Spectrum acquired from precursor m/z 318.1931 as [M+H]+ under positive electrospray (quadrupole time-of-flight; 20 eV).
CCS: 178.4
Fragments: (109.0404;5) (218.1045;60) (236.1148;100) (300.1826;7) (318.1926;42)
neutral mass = 317.1852
precursor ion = C16H24N5O2+
fragments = 300.1826 C16H22N5O+, 236.1148 C10H14N5O2+, 218.1045 C10H12N5O+, 109.0404 C5H5N2O+
neutral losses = H2O (water) to 300.1826
formula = C16H23N5O2
rdbe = 8
groups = amide, pyrazole
name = N-(2-cyclohexyl-1,5-dimethyl-3-oxo-2,3-dihydro-1H-pyrazol-4-yl)-1-methyl-1H-pyrazole-3-carboxamide
smiles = Cc1c(NC(=O)c2ccn(C)n2)c(=O)n(C2CCCCC2)n1C
